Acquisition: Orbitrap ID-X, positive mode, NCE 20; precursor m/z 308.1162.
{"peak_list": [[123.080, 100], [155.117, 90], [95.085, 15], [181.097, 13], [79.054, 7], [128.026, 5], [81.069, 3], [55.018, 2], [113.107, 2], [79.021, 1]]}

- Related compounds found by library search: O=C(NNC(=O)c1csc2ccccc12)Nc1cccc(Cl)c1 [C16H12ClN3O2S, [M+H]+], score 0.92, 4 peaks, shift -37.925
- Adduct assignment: [M+H]+
- Formulas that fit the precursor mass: C15H18ClN3O2 (+0.6 ppm), C10H15F2N5O4 (-0.9 ppm), C12H22Cl2F3N (+2.6 ppm), C10H19Cl2N7 (+3.3 ppm), C13H17N5O2S (-4.5 ppm); 20 CHNOPSFCl formulas within 5 ppm
- Predicted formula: C15H18ClN3O2
- For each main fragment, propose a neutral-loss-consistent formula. 181.097 C9H13N2O2+, 155.117 C8H15N2O+, 128.026 C6H7ClN+, 123.080 C8H11O+, 95.085 C7H11+, 81.069 C6H9+, 79.054 C6H7+
- double_bond_equivalents: 8
- How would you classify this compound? Benzene and substituted derivatives / N-phenylureas
- Putative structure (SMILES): O=C(NNC(=O)C1C2CCCCC21)Nc1ccc(Cl)cc1
- Name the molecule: 2-(bicyclo[4.1.0]hept-7-ylcarbonyl)-N-(4-chlorophenyl)hydrazinecarboxamide
